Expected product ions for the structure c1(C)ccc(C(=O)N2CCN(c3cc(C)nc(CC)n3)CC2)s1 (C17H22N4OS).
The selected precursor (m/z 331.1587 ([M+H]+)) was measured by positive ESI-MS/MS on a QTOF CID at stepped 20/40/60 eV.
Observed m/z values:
STRONG: m/z 125.006, 331.160
MEDIUM: m/z 164.119, 194.064
WEAK: m/z 70.065 [C4H8N+], 97.011 [C5H5S+], 127.002, 137.105
